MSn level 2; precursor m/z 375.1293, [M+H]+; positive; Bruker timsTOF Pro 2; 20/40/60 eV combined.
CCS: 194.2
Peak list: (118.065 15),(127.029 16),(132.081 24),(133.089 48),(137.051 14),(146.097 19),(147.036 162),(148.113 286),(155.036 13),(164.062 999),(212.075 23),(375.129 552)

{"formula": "C18H19FN4O2S", "smiles": "CC(Nc1ncnc2c(F)cccc12)c1ccc(S(=O)(=O)N(C)C)cc1"}
